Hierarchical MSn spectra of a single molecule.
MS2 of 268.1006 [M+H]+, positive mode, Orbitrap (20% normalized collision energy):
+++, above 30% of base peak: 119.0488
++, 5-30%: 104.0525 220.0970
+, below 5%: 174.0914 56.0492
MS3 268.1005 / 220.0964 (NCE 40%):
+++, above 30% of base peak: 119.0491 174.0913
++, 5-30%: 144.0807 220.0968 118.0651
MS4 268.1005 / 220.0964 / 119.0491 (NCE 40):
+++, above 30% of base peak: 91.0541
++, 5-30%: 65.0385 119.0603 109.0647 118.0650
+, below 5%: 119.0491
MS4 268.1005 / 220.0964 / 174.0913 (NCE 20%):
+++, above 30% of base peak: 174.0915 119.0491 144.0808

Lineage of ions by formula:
C13H18NO3S+, minus CH4S gives C12H14NO3+, minus C4H7NO2 gives C8H7O+
C13H18NO3S+, minus CH4S gives C12H14NO3+, minus CH2O2 gives C11H12NO+
Q: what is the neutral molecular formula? C13H17NO3S. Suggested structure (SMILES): CSCCC(NC(=O)c1ccc(C)cc1)C(=O)O. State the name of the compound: methyl-N-(4-methylbenzoyl)homocysteine.
